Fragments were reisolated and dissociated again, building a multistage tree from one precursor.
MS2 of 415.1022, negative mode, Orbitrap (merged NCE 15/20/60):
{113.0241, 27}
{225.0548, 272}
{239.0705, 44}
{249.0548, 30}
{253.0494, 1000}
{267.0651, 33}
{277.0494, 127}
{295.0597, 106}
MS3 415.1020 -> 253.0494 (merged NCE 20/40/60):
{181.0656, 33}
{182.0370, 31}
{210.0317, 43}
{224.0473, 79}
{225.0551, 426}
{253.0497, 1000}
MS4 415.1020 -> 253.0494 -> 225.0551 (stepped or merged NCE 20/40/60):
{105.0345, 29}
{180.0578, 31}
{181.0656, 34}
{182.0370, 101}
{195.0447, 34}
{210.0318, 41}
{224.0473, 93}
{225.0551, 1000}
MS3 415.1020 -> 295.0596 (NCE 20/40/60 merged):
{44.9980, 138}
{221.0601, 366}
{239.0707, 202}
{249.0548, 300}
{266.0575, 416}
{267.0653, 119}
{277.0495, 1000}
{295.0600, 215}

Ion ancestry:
C21H19O9- -(C6H10O5)-> C15H9O4- -(CO)-> C14H9O3-
C21H19O9- -(C4H8O4)-> C17H11O5-
Question: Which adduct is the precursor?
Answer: [M-H]-
Question: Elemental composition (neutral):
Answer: C21H20O9
Question: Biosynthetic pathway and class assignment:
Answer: Polyketides / Polycyclic aromatic polyketides / Anthraquinones and anthrones
Question: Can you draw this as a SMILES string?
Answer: Cc1cc(OC2OC(CO)C(O)C(O)C2O)c2c(c1)C(=O)c1cccc(O)c1C2=O
Question: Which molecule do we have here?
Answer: Chrysophanein
Question: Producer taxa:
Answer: Picramnia latifolia
